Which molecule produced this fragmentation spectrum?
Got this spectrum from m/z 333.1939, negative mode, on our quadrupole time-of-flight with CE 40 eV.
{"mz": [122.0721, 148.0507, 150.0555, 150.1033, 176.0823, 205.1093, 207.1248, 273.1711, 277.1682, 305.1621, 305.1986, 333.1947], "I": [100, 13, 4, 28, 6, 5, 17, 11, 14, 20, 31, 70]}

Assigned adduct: [M-H]-. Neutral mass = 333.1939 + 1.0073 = 334.2012 Da.
Candidates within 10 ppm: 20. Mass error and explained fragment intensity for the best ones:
C17H26N4O3 +2.1 ppm, 100%
C15H31N2O4P -2.9 ppm, 99%
C11H27N8O2P +5.1 ppm, 98%
C16H30O7 +6.1 ppm, 92%
C10H23FN10O2 +6.7 ppm, 98%
In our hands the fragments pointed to C17H26N4O3: +2.1 ppm, RDBE 7.
Key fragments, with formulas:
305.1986 C16H25N4O2-, loss of carbon monoxide (CO)
305.1621 C15H21N4O3-, loss of ethylene (C2H4)
207.1248 C10H15N4O-, loss of C7H10O2
150.1033 C8H12N3-, loss of C9H13NO3
122.0721 C6H8N3-, loss of C11H17NO3
Q: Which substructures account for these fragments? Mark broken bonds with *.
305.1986 *C1CCCCN(CC(=O)Nc2cc(C3CC3)n(CC)n2)C1=O
305.1621 *n1nc(NC(=O)CN2CCCCC(OC)C2=O)cc1C1CC1
207.1248 *N(*)CC(=O)Nc1cc(C2CC2)n(CC)n1
150.1033 *Nc1cc(C2CC2)n(CC)n1
The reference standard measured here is N-(5-cyclopropyl-1-ethyl-1H-pyrazol-3-yl)-2-(3-methoxy-2-oxoazepan-1-yl)acetamide, C17H26N4O3, C1CC1c1cc(NC(=O)CN2CCCCC(OC)C2=O)nn1CC.
